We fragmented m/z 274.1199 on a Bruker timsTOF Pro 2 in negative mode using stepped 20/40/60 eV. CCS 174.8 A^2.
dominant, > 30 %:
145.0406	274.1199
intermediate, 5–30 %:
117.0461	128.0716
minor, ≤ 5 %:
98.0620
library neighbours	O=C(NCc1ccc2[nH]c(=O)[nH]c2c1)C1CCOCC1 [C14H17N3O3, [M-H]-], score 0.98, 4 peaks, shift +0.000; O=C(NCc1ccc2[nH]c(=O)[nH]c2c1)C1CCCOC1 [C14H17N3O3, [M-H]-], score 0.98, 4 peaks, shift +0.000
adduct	[M-H]-
candidate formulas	C14H17N3O3 (+0.7 ppm), C9H20F3N3OS (-2.7 ppm), C13H22ClNO3 (-6.0 ppm), C12H14FN7 (-8.3 ppm); 17 CHNOPSFCl formulas within 10 ppm
formula	C14H17N3O3
smiles	CC1OCCC1C(=O)NCc1ccc2[nH]c(=O)[nH]c2c1
